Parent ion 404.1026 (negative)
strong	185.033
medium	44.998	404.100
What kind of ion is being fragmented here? [M-H]-
Monoisotopic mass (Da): 405.1100
Molecular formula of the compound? C20H15F4N3O2
Any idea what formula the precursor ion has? C20H14F4N3O2-
Which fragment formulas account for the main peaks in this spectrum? 185.033 C8H4F3N2-
Which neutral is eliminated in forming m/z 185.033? C12H10FNO2
Inferred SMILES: C(F)(F)(F)c1cc(NC(=O)C(C)(O)Cn2ccc3cc(F)ccc32)ccc1C#N
Compound: (R)-UT-155
MS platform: Orbitrap ID-X, MSn scans merged into one pseudo-MS2
Which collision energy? merged NCE 20/30/40/60
